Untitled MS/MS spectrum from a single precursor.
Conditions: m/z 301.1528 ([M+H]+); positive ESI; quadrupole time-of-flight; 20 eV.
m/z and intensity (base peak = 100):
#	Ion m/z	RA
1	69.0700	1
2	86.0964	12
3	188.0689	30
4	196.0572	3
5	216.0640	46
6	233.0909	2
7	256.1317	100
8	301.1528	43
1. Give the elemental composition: C15H19F3N2O
2. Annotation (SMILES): CC(NCC1CCC1)(C(N)=O)c1cccc(C(F)(F)F)c1
3. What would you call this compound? 2-[(cyclobutylmethyl)amino]-2-[3-(trifluoromethyl)phenyl]propanamide
